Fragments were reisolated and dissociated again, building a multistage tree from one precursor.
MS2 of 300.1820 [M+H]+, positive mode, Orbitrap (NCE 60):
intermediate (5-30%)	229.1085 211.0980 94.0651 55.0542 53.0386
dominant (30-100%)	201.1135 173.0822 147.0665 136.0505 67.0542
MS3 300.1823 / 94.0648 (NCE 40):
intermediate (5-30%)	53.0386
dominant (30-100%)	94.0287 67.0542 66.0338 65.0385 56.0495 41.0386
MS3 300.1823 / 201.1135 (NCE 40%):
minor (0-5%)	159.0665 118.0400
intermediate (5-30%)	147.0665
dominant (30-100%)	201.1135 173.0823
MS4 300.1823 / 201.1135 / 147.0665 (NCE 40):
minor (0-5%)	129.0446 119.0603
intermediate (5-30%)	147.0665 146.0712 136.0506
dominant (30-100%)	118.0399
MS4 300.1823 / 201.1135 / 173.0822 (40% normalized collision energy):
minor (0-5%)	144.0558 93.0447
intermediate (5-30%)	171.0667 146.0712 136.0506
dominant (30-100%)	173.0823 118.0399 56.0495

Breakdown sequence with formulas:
C16H22N5O+, minus C10H14N4O gives C6H8N+
C16H22N5O+, minus C5H9NO gives C11H13N4+, minus C4H6 gives C7H7N4+
C16H22N5O+, minus C5H9NO gives C11H13N4+, minus C2H4 gives C9H9N4+
FORMULA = C16H21N5O
SMILES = c12cc[nH]c1ncnc2N1CCCC(C(=O)NCC2CC2)C1
